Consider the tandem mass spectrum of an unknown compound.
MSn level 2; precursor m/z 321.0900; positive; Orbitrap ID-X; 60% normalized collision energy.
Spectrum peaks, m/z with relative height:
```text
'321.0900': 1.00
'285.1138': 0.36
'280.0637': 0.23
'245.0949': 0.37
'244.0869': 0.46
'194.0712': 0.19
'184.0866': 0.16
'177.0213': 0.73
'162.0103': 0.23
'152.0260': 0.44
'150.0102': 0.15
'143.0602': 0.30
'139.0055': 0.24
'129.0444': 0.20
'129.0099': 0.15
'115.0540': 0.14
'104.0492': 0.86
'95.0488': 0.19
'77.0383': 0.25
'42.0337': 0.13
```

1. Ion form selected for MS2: [M+H]+
2. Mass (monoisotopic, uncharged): 320.0829
3. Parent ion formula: C18H14ClN4+
4. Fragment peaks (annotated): 285.1138 C18H13N4+; 194.0712 C12H8N3+; 77.0383 C6H5+
5. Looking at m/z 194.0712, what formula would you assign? C12H8N3+
6. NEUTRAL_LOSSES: ClH (hydrogen chloride) to 285.1138
7. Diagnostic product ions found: 77.0383 = phenyl
8. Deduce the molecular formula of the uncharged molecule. C18H13ClN4
9. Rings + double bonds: 14
10. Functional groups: benzene ring; pyrazole; aryl chloride
11. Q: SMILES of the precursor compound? Cc1nnc(-c2ccc(Cl)cc2)c2cn(-c3ccccc3)nc12
